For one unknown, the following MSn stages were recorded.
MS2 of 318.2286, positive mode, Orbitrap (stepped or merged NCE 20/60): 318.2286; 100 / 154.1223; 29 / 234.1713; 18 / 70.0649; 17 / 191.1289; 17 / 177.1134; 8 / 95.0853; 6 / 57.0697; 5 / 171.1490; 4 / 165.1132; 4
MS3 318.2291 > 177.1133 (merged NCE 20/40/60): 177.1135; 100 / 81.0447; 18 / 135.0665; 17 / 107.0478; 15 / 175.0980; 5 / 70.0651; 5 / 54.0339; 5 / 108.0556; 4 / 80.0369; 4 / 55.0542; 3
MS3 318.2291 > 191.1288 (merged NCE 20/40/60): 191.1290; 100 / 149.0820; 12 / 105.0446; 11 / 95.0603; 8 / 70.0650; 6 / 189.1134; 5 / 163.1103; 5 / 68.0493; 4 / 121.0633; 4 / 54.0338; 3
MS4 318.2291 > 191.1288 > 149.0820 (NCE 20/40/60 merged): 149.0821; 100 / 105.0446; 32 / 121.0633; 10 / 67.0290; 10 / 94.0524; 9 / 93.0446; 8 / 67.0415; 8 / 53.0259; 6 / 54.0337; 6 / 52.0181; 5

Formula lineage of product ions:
C17H28N5O+ -(C8H15NO)-> C9H13N4+
C17H28N5O+ -(C7H13NO)-> C10H15N4+ -(C3H6)-> C7H9N4+
Adduct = [M+H]+
Formula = C17H27N5O
Smiles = C(CC)CC(=O)N1CCN(c2cnnc(N3CCCC3)c2)CC1
